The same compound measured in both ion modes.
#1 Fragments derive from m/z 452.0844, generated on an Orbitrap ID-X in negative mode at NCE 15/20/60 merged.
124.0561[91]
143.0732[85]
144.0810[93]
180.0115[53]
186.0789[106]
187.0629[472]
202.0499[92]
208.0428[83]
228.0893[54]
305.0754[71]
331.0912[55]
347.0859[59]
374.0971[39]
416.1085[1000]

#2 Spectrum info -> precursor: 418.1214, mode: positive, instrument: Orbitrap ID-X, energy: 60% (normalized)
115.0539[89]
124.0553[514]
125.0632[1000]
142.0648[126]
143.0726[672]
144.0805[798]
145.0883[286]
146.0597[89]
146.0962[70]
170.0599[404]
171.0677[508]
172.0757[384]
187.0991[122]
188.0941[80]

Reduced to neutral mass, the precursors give 417.1150 from 452.0844 as [M+Cl]-, 417.1141 from 418.1214 as [M+H]+.
{"formula": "C20H20FN3O4S", "fragments": "from the [M+H]+ precursor, 172.0757 C11H10NO+; 170.0599 C11H8NO+; 144.0805 C10H10N+; 143.0726 C10H9N+; 124.0553 C7H7FN+", "smiles": "c1(C)noc(NC(C)=O)c1-c1ccc(C)c(S(=O)(=O)Nc2ccc(F)cc2C)c1", "name": "N-(4-{3-[(4-FLUORO-2-METHYLPHENYL)SULFAMOYL]-4-METHYLPHENYL}-3-METHYL-1,2-OXAZOL-5-YL)ACETAMIDE"}
